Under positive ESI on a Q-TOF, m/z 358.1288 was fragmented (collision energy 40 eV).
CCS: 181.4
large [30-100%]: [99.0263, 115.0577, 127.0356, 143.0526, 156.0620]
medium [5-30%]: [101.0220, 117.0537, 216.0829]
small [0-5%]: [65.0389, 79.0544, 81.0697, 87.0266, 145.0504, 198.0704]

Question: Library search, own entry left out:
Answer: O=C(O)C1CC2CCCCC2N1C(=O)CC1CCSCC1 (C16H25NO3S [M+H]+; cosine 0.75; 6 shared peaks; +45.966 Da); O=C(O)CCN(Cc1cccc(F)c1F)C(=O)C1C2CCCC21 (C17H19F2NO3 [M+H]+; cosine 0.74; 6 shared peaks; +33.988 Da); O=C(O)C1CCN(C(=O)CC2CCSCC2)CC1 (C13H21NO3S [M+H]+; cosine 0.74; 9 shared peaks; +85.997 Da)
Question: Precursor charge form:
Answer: [M+H]+
Question: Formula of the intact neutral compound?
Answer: C17H21F2NO3S
Question: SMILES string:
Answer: O=C(O)CCN(Cc1cccc(F)c1F)C(=O)CC1CCSCC1
